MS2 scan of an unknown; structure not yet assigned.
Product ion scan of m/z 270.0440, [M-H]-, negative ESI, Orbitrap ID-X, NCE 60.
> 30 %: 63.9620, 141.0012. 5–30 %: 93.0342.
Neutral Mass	271.0514
Precursor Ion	C11H12NO5S-
Fragments	141.0012 C6H5O2S-, 63.9620 O2S-
Formula	C11H13NO5S
Rdbe	6
Smiles	O=C(O)C1CC(O)CN1S(=O)(=O)c1ccccc1
